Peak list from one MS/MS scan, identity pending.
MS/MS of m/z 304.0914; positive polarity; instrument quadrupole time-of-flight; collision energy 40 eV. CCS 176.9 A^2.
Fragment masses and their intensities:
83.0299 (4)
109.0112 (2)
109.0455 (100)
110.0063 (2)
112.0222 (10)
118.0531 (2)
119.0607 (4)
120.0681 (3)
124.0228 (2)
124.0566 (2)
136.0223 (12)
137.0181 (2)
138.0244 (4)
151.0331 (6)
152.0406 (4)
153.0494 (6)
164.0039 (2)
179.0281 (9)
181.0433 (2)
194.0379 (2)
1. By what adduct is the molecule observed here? [M+H]+
2. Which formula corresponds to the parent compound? C15H14FN3OS
3. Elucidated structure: Cc1nn(C)c2sc(C(=O)NCc3ccc(F)cc3)cc12
